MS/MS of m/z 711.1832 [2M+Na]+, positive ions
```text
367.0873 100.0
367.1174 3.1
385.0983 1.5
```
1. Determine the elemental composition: C18H14F2N2O3
2. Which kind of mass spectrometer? Bruker timsTOF Pro 2
3. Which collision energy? 20/40/60 eV combined
4. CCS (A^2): 258.5
